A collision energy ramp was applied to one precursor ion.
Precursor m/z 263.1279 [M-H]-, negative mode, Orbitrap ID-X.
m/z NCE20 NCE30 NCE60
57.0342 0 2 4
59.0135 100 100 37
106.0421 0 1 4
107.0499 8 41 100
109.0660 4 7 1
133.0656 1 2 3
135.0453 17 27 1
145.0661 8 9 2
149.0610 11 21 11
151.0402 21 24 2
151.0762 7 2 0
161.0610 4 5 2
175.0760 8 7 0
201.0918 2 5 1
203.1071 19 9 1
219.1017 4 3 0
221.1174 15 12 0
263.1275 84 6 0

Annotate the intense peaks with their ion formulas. 221.1174 C13H17O3-; 203.1071 C13H15O2-; 149.0610 C9H9O2-; 135.0453 C8H7O2-; 107.0499 C7H7O-
Provide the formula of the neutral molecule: C15H20O4
Which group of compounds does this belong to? Lipids and lipid-like molecules > Prenol lipids > Sesquiterpenoids
Canonical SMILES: Cc1ccc(C(C)(O)C(=O)C=CC(C)(C)O)c(O)c1
Molecule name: Ligustiphenol
Which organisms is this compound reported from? Ostericum grosseserratum
